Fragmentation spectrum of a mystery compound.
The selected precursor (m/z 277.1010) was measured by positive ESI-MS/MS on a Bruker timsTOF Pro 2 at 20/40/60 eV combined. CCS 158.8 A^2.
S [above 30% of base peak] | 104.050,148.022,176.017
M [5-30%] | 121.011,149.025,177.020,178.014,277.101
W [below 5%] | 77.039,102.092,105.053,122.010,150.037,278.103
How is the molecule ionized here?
[M+H]+
Q: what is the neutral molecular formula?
C14H16N2O2S
Anyone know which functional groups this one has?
amide; thiophene
SMILES:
O=C(NCC1CCCO1)c1sccc1-n1cccc1
